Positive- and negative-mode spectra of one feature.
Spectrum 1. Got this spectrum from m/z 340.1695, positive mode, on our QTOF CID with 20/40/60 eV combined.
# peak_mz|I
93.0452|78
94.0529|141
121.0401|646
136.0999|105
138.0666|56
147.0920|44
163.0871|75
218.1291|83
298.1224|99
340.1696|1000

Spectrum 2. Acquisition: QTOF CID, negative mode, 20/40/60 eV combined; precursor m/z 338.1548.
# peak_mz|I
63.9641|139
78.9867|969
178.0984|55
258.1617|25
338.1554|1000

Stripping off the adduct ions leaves 339.1622 from 340.1695 as [M+H]+; 339.1621 from 338.1548 as [M-H]-.
Formula	C16H25N3O3S
Fragments	from the [M+H]+ precursor, 298.1224 C13H20N3O3S+, 218.1291 C12H16N3O+, 136.0999 C8H12N2+, 121.0401 C6H5N2O+, 94.0529 C5H6N2+
Smiles	CC(C)Nc1ccc(C(=O)NC2CCCCC2S(C)(=O)=O)cn1
